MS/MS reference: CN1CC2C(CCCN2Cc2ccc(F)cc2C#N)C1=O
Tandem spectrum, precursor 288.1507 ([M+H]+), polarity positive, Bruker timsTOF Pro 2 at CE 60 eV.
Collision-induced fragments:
strong (>30%): 107.029 134.040
medium (5-30%): 83.029 110.060
weak (<5%): 82.065 96.045 96.081 97.052 98.060 136.053
